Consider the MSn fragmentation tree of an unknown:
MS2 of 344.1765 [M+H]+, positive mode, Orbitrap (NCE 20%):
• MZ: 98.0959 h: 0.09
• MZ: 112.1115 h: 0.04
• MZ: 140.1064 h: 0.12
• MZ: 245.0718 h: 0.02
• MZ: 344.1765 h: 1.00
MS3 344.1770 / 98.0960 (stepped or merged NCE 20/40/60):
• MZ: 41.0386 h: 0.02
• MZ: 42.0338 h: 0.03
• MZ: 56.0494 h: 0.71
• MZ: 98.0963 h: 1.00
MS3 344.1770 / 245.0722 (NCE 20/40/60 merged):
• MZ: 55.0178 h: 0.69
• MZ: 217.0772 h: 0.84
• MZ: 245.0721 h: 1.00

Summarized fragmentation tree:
C19H23FN3O2+, minus C13H11FN2O2 gives C6H12N+
C19H23FN3O2+, minus C6H13N gives C13H10FN2O2+
{"formula": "C19H22FN3O2", "smiles": "Cc1cc(OCC(=O)N2CCC(C)CC2)nc(-c2ccc(F)cc2)n1", "name": "2-{[2-(4-FLUOROPHENYL)-6-METHYLPYRIMIDIN-4-YL]OXY}-1-(4-METHYLPIPERIDIN-1-YL)ETHAN-1-ONE"}
